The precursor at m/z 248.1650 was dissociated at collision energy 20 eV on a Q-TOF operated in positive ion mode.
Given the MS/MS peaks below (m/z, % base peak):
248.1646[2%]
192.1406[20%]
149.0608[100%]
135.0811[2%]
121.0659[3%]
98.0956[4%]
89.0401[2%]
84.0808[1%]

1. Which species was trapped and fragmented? [M+H-H2O]+
2. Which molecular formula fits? C15H23NO3
3. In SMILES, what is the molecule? CCN(CC(C)(C)O)C(=O)c1ccc(COC)cc1
